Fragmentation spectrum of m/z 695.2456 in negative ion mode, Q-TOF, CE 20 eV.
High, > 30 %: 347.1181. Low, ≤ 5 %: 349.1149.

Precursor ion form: [2M-H]-
Composition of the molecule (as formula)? C16H20N4O3S
